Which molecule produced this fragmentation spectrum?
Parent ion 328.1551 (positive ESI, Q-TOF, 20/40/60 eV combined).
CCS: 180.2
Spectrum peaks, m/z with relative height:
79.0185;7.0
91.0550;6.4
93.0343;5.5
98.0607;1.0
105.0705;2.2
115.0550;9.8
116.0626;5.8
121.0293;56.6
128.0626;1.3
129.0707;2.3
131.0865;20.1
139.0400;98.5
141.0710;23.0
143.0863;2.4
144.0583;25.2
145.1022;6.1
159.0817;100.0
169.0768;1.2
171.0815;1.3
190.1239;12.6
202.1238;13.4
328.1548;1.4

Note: [M+H]+ assumed; M = 328.1551 - 1.0073 = 327.1478 Da.
Candidates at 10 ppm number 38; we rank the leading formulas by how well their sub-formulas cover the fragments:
C19H21NO4 +2.3 ppm, 100%
C13H22N5O3P +5.5 ppm, 100%
C12H18FN7O3 +7.1 ppm, 100%
C16H22FNO5 -1.2 ppm, 94%
C16H25NO4S -8.0 ppm, 94%
Tie-break: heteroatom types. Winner C19H21NO4 (+2.3 ppm, RDBE 10); runner-up C13H22N5O3P needs more element kinds.
Diagnostic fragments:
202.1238 C13H16NO+, loss of C6H6O3
159.0817 C11H11O+, loss of C8H11NO3
144.0583 C10H8O+, loss of C9H14NO3
141.0710 C11H9+, loss of C8H13NO4
139.0400 C7H7O3+, loss of C12H15NO
131.0865 C10H11+, loss of C9H11NO4
121.0293 C7H5O2+, loss of C12H17NO2
The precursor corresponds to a C19H21NO4 species with structure Cc1ccccc1C1CC1C(=O)N(C)Cc1cc(C(=O)O)c(C)o1.
